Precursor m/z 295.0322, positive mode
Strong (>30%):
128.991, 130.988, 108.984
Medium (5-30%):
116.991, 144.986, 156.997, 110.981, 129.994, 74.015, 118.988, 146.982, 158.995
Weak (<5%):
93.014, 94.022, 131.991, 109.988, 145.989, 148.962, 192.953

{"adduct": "[M+H]+", "candidate_formulas": "C7H13ClF2N2O4S (-1.2 ppm), C10H12ClFN2O3S (+2.7 ppm), C13H8F2N2O2S (-8.6 ppm); 75 CHNOPSFCl formulas within 10 ppm", "formula": "C10H12ClFN2O3S", "fragments": "128.991 C6H3ClF+, 108.984 C6H2Cl+, 94.022 C6H3F+, 93.014 C6H2F+, 74.015 C6H2+", "smiles": "C(CC(=O)NC)NS(=O)(=O)c1ccc(F)cc1Cl", "instrument": "Bruker timsTOF Pro 2", "collision_energy": "60 eV", "ccs": "157.9"}
